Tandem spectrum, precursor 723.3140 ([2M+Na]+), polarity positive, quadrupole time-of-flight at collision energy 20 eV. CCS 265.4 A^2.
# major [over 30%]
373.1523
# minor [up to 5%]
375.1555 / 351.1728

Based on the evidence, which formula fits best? C21H22N2O3
